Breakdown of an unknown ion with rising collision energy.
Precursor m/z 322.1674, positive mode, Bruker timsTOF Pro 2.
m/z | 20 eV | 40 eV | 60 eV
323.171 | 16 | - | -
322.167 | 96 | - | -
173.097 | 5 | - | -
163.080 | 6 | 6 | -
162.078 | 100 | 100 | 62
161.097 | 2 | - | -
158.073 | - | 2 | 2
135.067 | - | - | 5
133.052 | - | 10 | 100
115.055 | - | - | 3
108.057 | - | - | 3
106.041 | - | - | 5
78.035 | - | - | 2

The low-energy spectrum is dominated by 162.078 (C7H8N5+), the high-energy spectrum by 133.052 (C6H5N4+).
Question: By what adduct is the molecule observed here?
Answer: [M+H]+
Question: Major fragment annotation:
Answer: 162.078 C7H8N5+; 133.052 C6H5N4+
Question: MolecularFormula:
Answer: C18H19N5O
Question: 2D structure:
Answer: C1=C(c2cccc(OC)c2)CCN(c2ncnc3c2cnn3C)C1
Question: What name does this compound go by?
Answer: 4-(3-methoxyphenyl)-1-{1-methyl-1H-pyrazolo[3,4-d]pyrimidin-4-yl}-1,2,3,6-tetrahydropyridine
